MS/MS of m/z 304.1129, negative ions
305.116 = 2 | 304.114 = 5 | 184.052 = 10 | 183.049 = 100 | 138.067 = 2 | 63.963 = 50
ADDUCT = [M-H]-
CANDIDATE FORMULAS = C15H19N3O2S (+1.2 ppm), C20H16FNO (-4.6 ppm), C14H24ClNO2S (-4.8 ppm); 39 CHNOPSFCl formulas within 10 ppm
FORMULA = C15H19N3O2S
PRECURSOR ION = C15H18N3O2S-
SMILES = Cc1ccc(CS(=O)(=O)Cc2nc(C3CC3)n[nH]2)cc1C
INSTRUMENT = Bruker timsTOF Pro 2
COLLISION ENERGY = 20/40/60 eV combined
CCS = 175.4
